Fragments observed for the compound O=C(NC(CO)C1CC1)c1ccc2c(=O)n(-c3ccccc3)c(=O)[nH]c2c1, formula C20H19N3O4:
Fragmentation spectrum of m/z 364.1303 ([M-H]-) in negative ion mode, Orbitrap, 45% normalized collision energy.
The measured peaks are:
mid-size peaks: m/z 118.0296 / 126.0557 [C6H8NO2-] / 200.0498 / 202.0873 / 245.0933 / 364.1321 [C20H18N3O4-]
big peaks: m/z 41.9981 [CNO-] / 237.0672 [C14H9N2O2-]
